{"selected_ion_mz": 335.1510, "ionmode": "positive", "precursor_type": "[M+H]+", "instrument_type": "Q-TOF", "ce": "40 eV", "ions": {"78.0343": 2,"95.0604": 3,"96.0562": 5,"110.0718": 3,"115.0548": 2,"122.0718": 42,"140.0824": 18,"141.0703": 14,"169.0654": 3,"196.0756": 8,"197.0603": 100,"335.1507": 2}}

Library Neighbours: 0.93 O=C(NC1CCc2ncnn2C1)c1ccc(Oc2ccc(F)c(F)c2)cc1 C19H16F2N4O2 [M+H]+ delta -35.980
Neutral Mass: 334.1430
Formula: C19H18N4O2
Groups: amide, benzene ring
Smiles: O=C(NC1CCc2ncnn2C1)c1ccc(Oc2ccccc2)cc1
